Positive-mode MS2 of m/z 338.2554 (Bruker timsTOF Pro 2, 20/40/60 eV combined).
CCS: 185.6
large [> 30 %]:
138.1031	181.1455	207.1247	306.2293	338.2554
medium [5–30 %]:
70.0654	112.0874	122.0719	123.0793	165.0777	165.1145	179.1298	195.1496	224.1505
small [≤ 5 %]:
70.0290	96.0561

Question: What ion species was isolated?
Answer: [M+H]+
Question: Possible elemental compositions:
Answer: C17H31N5O2 (+1.0 ppm), C16H36ClN3O2 (-4.4 ppm), C12H29F2N9 (-9.7 ppm); 10 CHNOPSFCl formulas within 10 ppm
Question: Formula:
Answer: C17H31N5O2
Question: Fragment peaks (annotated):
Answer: 306.2293 C16H28N5O+, 181.1455 C9H17N4+, 138.1031 C7H12N3+
Question: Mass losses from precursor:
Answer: CH4O (methanol) to 306.2293
Question: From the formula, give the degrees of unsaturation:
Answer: 5
Question: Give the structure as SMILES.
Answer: CCC(CC)(CNC(=O)N1CCn2c(C(C)C)nnc2C1C)OC
Question: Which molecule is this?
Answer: N-(2-ethyl-2-methoxybutyl)-8-methyl-3-(propan-2-yl)-5H,6H,7H,8H-[1,2,4]triazolo[4,3-a]pyrazine-7-carboxamide
